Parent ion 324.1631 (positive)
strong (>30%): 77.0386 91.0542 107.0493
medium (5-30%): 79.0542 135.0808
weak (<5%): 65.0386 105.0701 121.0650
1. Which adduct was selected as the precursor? [M+H]+
2. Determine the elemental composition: C17H25NO3S
3. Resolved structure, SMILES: CCOc1cccc(CNC(=O)CS(=O)C2CCCCC2)c1
4. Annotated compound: 2-(cyclohexanesulfinyl)-N-[(3-ethoxyphenyl)methyl]acetamide
5. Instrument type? Bruker timsTOF Pro 2
6. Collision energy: 60 eV
7. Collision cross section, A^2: 175.2
